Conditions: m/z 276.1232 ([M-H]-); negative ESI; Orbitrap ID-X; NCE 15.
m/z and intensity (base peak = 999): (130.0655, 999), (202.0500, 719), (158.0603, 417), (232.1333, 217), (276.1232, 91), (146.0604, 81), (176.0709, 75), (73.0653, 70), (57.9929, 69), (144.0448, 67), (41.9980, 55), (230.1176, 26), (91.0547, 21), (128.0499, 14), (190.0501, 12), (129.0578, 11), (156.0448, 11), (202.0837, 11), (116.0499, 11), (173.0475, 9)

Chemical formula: C15H19NO4. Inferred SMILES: CC(C)(C)OC(=O)NC1(C(=O)O)CCc2ccccc21.
